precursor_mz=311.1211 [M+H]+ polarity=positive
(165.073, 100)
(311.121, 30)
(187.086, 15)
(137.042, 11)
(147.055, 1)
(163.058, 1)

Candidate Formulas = C18H18N2OS (-0.5 ppm), C14H21ClF2O3 (-2.9 ppm), C12H21Cl2FN4 (+3.5 ppm); 21 CHNOPSFCl formulas within 5 ppm
Formula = C18H18N2OS
Precursor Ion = C18H19N2OS+
Smiles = Cc1ccc(SCCCn2cnc3ccccc3c2=O)cc1
Name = 3-{3-[(4-methylphenyl)sulfanyl]propyl}-4(3H)-quinazolinone
Instrument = Orbitrap ID-X
Collision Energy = 20% (normalized)
